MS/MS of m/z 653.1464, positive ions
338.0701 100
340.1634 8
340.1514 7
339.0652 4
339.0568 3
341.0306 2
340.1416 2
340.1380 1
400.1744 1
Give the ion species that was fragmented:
[2M+Na]+
Suggest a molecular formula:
C14H13N5O2S
MS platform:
Bruker timsTOF Pro 2
Collision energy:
20 eV
CCS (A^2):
241.2
